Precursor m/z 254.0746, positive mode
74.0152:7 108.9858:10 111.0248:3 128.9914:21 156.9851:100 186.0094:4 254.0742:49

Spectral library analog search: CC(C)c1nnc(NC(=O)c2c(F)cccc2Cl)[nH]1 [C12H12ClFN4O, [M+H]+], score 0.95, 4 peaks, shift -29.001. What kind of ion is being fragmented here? [M+H-NH3]+. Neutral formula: C13H16ClFN2O. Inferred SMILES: CC1C(N)CCCN1C(=O)c1ccc(Cl)cc1F. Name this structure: rac-(2R,3R)-1-(4-chloro-2-fluorobenzoyl)-2-methylpiperidin-3-amine. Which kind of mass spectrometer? Bruker timsTOF Pro 2. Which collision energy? stepped 20/40/60 eV. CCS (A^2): 150.4.
